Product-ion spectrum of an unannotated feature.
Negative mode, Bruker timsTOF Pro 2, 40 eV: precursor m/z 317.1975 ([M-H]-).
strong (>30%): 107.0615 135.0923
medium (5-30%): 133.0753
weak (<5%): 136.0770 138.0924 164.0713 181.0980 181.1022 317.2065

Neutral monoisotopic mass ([M-H]-): 317.1975 + 1.0073 = 318.2048 Da
The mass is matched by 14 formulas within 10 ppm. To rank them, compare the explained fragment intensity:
C10H23FN10O +2.3 ppm, 100%
C17H26N4O2 -2.5 ppm, 100%
C10H26N10S -4.7 ppm, 100%
C15H25F3N4 +5.2 ppm, 99%
Explained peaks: C17H26N4O2 ties C10H26N10S. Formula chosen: C17H26N4O2 (-2.5 ppm, RDBE 7).
Product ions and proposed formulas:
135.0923 C8H11N2-, loss of C9H14N2O2
133.0753 C8H9N2-, loss of C9H16N2O2
107.0615 C6H7N2-, loss of C11H18N2O2
Fragment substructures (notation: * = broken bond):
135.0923 *c1c(CC)ncnc1CC
133.0753 *c1c(CC)ncnc1CC
Name: 4,6-diethyl-N-{[(1r,4r)-4-carbamoylcyclohexyl]methyl}pyrimidine-5-carboxamide; Formula: C17H26N4O2; SMILES: CCc1ncnc(CC)c1C(=O)NCC1CCC(C(N)=O)CC1
